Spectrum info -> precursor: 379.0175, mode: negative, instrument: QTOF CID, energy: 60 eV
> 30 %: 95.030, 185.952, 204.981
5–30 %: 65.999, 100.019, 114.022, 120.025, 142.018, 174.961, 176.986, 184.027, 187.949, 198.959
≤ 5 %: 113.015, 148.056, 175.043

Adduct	[M-H]-
Formula	C16H11Cl2FN4O2
Smiles	n1(Cc2cccc(F)c2)cc(C(=O)Nc2cc(Cl)c(O)c(Cl)c2)nn1
